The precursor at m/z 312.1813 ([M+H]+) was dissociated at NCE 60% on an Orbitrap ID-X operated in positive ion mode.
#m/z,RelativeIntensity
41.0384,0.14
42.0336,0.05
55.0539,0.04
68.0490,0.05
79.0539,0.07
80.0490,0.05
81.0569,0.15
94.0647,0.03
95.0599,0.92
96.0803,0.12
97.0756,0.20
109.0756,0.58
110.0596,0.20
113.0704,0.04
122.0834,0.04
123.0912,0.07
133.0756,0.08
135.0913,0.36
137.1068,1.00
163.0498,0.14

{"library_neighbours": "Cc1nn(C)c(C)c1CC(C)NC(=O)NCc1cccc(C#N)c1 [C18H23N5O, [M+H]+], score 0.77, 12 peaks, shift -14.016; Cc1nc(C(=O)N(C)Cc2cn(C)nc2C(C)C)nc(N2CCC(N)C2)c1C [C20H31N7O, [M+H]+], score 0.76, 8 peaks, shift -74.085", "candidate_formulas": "C17H21N5O (-1.9 ppm), C16H25NO5 (+2.4 ppm), C14H27F2NO2S (+3.1 ppm), C14H30FNOS2 (-4.1 ppm); 9 CHNOPSFCl formulas within 5 ppm", "formula": "C17H21N5O", "rdbe": "10", "smiles": "c1ccc2nc(C(=O)N(C)Cc3cc(C)nn3CCC)cn2c1"}
